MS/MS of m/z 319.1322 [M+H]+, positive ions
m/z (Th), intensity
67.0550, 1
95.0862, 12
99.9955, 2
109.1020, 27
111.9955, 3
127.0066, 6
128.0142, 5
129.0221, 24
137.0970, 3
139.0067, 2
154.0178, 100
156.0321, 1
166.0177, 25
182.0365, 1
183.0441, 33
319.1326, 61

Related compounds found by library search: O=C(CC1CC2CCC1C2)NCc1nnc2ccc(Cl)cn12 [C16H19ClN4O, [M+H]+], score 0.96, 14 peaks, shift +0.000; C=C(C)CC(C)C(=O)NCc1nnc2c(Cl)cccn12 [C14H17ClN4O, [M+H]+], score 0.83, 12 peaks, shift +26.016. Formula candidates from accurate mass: C16H19ClN4O (+0.6 ppm), C14H24ClN2O2P (-4.6 ppm), C9H15F5N6O (+6.8 ppm), C9H22N2O10 (-7.9 ppm), C12H23N4O2PS (-9.5 ppm); 59 CHNOPSFCl formulas within 10 ppm. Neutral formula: C16H19ClN4O. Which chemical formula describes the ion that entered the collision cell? C16H20ClN4O+. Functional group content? amide; pyridine; aryl chloride. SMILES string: O=C(CC1CC2CCC1C2)NCc1nnc2c(Cl)cccn12. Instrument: Bruker timsTOF Pro 2. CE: 40 eV. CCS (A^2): 177.7.
